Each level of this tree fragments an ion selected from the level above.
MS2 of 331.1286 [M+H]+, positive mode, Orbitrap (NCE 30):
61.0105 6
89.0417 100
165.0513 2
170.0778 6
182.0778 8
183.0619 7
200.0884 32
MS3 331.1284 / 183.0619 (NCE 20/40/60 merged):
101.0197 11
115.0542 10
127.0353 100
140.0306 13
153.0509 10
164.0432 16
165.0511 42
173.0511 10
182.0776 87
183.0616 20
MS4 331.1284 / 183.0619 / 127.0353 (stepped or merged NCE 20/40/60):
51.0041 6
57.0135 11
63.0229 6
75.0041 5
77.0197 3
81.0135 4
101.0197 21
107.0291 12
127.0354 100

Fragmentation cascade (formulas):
C15H21F2N2O2S+, minus C5H12N2OS gives C10H9F2O+, minus C3H4O gives C7H5F2+
Predicted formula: C15H20F2N2O2S
Give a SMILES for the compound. CSCC(C)NC(=O)NC1CCOC1c1ccc(F)c(F)c1
